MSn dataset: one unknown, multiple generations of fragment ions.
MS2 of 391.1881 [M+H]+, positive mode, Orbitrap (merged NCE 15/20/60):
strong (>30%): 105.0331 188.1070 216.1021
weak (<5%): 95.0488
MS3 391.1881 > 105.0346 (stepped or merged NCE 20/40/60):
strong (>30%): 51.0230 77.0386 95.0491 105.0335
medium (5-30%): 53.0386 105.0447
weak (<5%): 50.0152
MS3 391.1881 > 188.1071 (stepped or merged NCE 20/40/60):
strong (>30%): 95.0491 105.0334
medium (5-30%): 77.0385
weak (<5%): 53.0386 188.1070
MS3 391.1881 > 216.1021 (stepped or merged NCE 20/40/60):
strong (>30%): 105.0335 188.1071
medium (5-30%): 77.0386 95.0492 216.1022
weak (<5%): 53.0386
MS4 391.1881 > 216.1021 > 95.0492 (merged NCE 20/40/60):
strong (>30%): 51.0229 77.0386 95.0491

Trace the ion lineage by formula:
C21H23N6O2+ -(C9H9N5O)-> C12H14NO+
C21H23N6O2+ -(C8H9N5)-> C13H14NO2+ -(C7H7NO)-> C6H7O+
{"formula": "C21H22N6O2", "smiles": "O=C(NCc1nnnn1-c1ccccc1)C1CCCCN1C(=O)c1ccccc1"}
